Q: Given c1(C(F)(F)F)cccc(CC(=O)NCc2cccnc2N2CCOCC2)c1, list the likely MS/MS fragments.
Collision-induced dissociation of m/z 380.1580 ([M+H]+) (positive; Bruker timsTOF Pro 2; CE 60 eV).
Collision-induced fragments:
85.0528,9 <C4H7NO+>; 92.0500,59 <C6H6N+>; 94.0655,8 <C6H8N+>; 119.0608,8 <C7H7N2+>; 121.0766,100; 133.0766,34 <C8H9N2+>; 147.0921,14 <C9H11N2+>; 149.0715,31 <C8H9N2O+>; 149.1081,14; 159.0419,9 <C8H6F3+>; 165.1027,13 <C9H13N2O+>; 177.1028,13
